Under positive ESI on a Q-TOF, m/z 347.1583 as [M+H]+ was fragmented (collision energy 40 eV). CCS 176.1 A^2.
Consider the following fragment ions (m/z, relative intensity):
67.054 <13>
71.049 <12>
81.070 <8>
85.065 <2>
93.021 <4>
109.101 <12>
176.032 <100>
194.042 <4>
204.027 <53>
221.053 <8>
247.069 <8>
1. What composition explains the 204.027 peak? C8H5F3NO2+
2. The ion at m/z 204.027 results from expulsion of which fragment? C8H17NO
3. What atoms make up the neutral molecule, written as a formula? C16H21F3N2O3
4. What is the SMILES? C(C)(CCC1CCCO1)NC(=O)c1cccc(OCC(F)(F)F)n1
5. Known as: N-[4-(oxolan-2-yl)butan-2-yl]-6-(2,2,2-trifluoroethoxy)pyridine-2-carboxamide
